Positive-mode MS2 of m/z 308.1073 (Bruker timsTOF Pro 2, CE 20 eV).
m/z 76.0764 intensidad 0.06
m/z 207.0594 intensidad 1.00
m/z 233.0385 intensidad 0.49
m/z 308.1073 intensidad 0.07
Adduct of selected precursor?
[M+H]+
Formula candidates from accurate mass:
C12H11F2N7O (+2.3 ppm), C19H14FNO2 (-2.7 ppm), C14H17N3O3S (+3.1 ppm), C8H20Cl2FN5O2 (+7.2 ppm); 48 CHNOPSFCl formulas within 10 ppm
Give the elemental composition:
C14H17N3O3S
Substructure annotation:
alcohol; methoxy; urea; benzene ring; thiazole
Give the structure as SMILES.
COc1ccc(-c2csc(NC(=O)NC(C)CO)n2)cc1
